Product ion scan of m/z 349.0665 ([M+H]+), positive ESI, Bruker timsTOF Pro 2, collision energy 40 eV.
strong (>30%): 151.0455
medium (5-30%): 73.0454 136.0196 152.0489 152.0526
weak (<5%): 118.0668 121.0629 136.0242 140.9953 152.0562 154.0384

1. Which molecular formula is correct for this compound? C16H16N2O3S2
2. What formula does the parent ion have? C16H17N2O3S2+
3. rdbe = 10
4. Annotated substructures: amide; aniline nitrogen; sulfonamide; thioether; benzene ring
5. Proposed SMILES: CC(=O)Nc1ccc(S(=O)(=O)N2CCSc3ccccc32)cc1
